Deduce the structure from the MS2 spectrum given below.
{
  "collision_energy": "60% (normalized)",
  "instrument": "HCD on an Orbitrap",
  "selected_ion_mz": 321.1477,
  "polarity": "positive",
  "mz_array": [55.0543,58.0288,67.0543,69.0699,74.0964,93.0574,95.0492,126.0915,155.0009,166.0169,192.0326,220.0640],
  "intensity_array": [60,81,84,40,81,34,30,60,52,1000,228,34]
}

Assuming [M+H]+, what neutral mass results? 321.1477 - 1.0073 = 320.1404 Da.
The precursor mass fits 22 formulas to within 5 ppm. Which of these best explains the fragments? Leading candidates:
C16H21ClN4O +0.1 ppm, 100%
C13H24N2O5S -0.5 ppm, 100%
C15H21N4O2P +0.7 ppm, 100%
C11H18F2N6O3 -1.3 ppm, 100%
Tie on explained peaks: C16H21ClN4O vs C13H24N2O5S. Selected C16H21ClN4O at +0.1 ppm, RDBE 8.
Assigned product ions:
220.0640 C11H11ClN3+, loss of C5H11NO
192.0326 C9H7ClN3+, loss of C7H15NO
166.0169 C7H5ClN3+, loss of C9H17NO
126.0915 C7H12NO+, loss of C9H10ClN3
74.0964 C4H12N+, loss of C12H10ClN3O
69.0699 C5H9+, loss of C11H13ClN4O
67.0543 C5H7+, loss of C11H15ClN4O
58.0288 C2H4NO+, loss of C14H18ClN3
55.0543 C4H7+, loss of C12H15ClN4O
Fragment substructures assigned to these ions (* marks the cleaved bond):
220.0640 *C1CCN(c2ncc(C#N)cc2Cl)CC1
74.0964 *N(C)C(C)C
58.0288 *C(=O)N(*)C
Assigned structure CC(C)N(C)C(=O)C1CCN(c2ncc(C#N)cc2Cl)CC1; molecular formula C16H21ClN4O.
